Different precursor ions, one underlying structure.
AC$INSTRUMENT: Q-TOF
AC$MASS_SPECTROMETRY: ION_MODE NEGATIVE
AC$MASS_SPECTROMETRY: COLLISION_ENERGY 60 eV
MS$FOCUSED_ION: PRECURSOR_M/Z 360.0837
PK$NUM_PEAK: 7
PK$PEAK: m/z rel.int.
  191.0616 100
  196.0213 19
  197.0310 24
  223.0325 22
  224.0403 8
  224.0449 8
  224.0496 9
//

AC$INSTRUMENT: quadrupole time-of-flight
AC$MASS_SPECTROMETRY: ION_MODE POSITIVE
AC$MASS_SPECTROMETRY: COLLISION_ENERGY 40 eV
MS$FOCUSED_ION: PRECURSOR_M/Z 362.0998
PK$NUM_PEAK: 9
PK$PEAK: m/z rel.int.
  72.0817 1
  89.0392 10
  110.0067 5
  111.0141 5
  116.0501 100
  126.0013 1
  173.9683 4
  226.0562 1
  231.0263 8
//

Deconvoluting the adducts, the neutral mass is 361.0910 from 360.0837 as [M-H]-, 361.0925 from 362.0998 as [M+H]+.
Formula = C17H19N3O2S2
Fragments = from the [M-H]- precursor, 224.0403 C13H8N2S-; 223.0325 C13H7N2S-; 197.0310 C12H7NS-
Smiles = CCN(CC)S(=O)(=O)c1ccc(SCc2cccc(C#N)c2)nc1
